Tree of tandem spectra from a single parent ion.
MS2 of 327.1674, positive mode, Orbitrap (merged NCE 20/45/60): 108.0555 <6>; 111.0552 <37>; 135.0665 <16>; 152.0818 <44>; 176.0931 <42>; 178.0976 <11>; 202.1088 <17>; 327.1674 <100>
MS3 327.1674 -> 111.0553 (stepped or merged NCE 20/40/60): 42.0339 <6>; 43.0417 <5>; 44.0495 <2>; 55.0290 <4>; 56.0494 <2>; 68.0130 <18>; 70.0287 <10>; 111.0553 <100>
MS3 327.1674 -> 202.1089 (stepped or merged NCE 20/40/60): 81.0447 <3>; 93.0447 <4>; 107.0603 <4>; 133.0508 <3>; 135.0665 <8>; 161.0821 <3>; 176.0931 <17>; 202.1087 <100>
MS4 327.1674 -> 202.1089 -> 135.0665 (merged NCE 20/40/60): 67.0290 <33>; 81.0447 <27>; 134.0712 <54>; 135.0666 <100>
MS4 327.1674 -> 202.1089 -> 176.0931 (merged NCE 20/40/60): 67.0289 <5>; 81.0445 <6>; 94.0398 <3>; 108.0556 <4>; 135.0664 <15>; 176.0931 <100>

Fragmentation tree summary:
C15H19N8O+ -(C10H12N6)-> C5H7N2O+
C15H19N8O+ -(C5H7N3O)-> C10H12N5+ -(C4H5N)-> C6H7N4+
C15H19N8O+ -(C5H7N3O)-> C10H12N5+ -(C2H2)-> C8H10N5+
Question: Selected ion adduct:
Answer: [M+H]+
Question: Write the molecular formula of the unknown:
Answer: C15H18N8O
Question: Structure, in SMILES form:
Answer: COc1cc(N2CCN(c3nccn4c(C)nnc34)CC2)ncn1
